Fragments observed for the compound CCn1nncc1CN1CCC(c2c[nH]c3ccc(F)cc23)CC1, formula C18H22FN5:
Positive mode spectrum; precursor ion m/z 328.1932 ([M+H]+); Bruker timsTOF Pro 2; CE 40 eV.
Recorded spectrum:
30-100%: 231.130 188.088 160.056 148.056 | 5-30%: 216.107 202.104 174.072 111.092 110.073 97.077 82.041 70.066
